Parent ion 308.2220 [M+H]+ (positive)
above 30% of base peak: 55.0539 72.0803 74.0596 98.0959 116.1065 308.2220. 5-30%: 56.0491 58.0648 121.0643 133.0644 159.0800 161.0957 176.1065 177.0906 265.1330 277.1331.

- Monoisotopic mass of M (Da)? 307.2147
- Formula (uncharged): C18H29NO3
- Can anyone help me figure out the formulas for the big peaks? 116.1065 C6H14NO+, 98.0959 C6H12N+, 72.0803 C4H10N+
- Structural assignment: CC(C)NCC(O)COc1ccc(CCOCC2CC2)cc1
- Annotated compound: Levobetaxolol
- MS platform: Orbitrap ID-X
- Which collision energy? 30% (normalized)
